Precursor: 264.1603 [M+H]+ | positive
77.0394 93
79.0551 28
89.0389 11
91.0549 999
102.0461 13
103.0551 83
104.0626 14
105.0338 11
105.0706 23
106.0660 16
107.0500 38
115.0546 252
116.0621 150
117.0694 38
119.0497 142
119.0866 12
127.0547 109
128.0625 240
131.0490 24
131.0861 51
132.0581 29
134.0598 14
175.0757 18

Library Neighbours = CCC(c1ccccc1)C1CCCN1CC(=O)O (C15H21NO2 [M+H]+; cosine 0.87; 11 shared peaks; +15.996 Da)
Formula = C15H21NO3
Diagnostic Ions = 91.0549 = benzyl/tropylium; 77.0394 = phenyl
Rdbe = 6
Groups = amide, alcohol, benzene ring
Smiles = CC(C)(CO)NC(=O)c1cccc(C2CCOC2)c1
Instrument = Bruker timsTOF Pro 2
Collision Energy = 60 eV
Ccs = 164.5
